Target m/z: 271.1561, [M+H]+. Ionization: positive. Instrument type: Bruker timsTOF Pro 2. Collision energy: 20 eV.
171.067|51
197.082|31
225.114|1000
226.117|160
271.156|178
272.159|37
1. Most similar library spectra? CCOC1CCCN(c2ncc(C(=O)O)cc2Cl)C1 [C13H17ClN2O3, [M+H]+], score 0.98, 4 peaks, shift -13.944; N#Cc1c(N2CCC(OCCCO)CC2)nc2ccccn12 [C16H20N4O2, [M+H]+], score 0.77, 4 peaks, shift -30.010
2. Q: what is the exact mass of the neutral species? 270.1481
3. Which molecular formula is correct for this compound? C15H18N4O
4. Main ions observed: 225.114 C13H13N4+; 197.082 C11H9N4+; 171.067 C9H7N4+
5. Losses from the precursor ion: C2H6O (ethanol) to 225.114
6. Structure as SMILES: CCOC1CCCN(c2nc3ccccn3c2C#N)C1
7. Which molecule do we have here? 2-(3-ethoxypiperidin-1-yl)imidazo[1,2-a]pyridine-3-carbonitrile
